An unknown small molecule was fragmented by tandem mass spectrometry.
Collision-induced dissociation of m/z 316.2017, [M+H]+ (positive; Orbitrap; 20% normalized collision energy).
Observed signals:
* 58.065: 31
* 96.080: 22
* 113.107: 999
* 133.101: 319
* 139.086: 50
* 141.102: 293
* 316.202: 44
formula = C18H25N3O2
smiles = Cc1cccc(C)c1CCNC(=O)N1CCN(C2CC2)C(=O)C1
